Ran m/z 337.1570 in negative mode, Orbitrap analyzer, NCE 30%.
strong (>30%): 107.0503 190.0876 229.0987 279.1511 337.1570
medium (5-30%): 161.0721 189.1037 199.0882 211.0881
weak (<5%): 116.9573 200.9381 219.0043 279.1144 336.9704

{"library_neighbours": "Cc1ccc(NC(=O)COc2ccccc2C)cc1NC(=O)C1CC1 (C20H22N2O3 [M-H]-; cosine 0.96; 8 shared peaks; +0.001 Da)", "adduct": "[M-H]-", "neutral_mass": "338.1630", "formula": "C20H22N2O3", "fragments": "279.1511 C18H19N2O-; 229.0987 C13H13N2O2-; 211.0881 C13H11N2O-; 199.0882 C12H11N2O-; 189.1037 C11H13N2O-; 161.0721 C9H9N2O-; 107.0503 C7H7O-", "groups": "amide, benzene ring", "smiles": "c1cc(NC(=O)COc2cccc(C)c2)c(C)c(NC(=O)C2CC2)c1"}
